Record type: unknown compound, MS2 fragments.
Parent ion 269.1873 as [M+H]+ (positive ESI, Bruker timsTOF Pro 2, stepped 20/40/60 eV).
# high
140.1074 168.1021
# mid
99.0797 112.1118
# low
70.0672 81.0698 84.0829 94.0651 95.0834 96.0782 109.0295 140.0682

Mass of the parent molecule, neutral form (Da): 268.1787. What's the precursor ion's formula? C14H25N2O3+. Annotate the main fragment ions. 168.1021 C9H14NO2+; 140.1074 C8H14NO+; 112.1118 C7H14N+. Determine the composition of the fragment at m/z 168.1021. C9H14NO2+. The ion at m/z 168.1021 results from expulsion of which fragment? C5H11NO. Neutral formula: C14H24N2O3. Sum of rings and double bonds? 4. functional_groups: amide, lactam. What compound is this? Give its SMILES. O=C(CN1CCCCCCC1=O)NCC1CCCO1.
